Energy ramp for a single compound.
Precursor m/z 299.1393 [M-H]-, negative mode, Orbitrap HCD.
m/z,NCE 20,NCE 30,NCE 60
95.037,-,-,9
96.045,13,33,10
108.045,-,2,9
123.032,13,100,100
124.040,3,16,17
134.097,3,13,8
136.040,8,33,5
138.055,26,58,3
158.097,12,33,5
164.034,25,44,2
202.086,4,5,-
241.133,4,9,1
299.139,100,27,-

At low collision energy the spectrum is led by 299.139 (C17H19N2O3-); at high energy, 123.032 (C6H5NO2-) takes over.
Question: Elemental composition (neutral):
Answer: C17H20N2O3
Question: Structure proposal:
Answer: c1(=O)cc[nH]c(C)c1OCC(=O)Nc1ccc(C(C)C)cc1
